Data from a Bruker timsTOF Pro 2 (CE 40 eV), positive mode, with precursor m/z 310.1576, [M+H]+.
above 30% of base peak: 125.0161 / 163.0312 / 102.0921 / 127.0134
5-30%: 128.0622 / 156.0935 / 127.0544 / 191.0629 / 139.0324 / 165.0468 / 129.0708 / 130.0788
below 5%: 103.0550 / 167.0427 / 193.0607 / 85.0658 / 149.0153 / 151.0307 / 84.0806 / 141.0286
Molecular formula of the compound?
C17H24ClNO2
Canonical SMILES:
CC(C)(C)C(=O)NCC1(c2ccc(Cl)cc2)CCOCC1
